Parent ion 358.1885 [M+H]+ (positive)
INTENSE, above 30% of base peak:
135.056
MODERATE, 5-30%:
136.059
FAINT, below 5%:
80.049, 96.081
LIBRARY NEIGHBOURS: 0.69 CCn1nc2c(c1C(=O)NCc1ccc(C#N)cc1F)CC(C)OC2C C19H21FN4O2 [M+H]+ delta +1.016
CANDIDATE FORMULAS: C18H23N5O3 (+3.2 ppm), C12H24N9O2P (+6.1 ppm), C13H32ClN5S2 (+6.9 ppm), C18H26ClF2N3 (+8.1 ppm); 44 CHNOPSFCl formulas within 10 ppm
FORMULA: C18H23N5O3
PRECURSOR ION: C18H24N5O3+
RDBE: 10
GROUPS: amide; alcohol; piperidine; pyrazole
SMILES: O=C(c1cnn2c1CCC2)N1CCCC(O)(Cc2nc(C3CC3)no2)C1
INSTRUMENT: Bruker timsTOF Pro 2
COLLISION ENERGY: 40 eV
CCS: 185.1
